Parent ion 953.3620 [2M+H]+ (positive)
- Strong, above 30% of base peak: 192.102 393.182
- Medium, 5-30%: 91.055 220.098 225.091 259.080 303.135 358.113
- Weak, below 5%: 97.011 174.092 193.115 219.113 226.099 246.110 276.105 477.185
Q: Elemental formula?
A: C27H28N2O4S
Q: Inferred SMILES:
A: COc1cc2c(cc1OC)C(c1cccs1)N(C(=O)C1CC(=O)N(Cc3ccccc3)C1)CC2
Q: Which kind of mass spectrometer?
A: Bruker timsTOF Pro 2
Q: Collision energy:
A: 60 eV
Q: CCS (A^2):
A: 292.0
